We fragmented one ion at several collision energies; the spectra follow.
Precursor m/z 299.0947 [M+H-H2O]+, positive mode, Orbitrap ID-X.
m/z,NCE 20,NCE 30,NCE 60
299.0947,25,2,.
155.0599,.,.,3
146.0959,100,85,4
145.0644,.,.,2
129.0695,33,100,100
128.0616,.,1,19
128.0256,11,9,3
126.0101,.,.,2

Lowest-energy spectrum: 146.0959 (C10H12N+) on top. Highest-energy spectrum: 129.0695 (C10H9+) on top.
Assign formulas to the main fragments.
146.0959 C10H12N+, 129.0695 C10H9+, 128.0616 C10H8+, 128.0256 C6H7ClN+
Elemental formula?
C17H17ClN2O2
Inferred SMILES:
O=C(NCC1(O)CCc2ccccc21)Nc1ccccc1Cl
